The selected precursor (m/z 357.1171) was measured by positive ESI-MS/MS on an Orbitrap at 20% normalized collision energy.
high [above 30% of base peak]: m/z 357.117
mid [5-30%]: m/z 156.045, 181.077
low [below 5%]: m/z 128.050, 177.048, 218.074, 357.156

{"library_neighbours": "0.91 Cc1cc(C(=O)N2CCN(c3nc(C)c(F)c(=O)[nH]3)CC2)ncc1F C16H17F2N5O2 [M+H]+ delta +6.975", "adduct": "[M+H]+", "neutral_mass": "356.1107", "candidate_formulas": "C10H21FN6O3S2 (-0.7 ppm), C13H17F5N4S (+1.2 ppm), C18H17FN4OS (-2.5 ppm); 53 CHNOPSFCl formulas within 5 ppm", "formula": "C18H17FN4OS", "fragments": "181.077 C9H10FN2O+", "smiles": "Cc1cc(F)cnc1C(=O)N1CCN(c2nsc3ccccc23)CC1"}
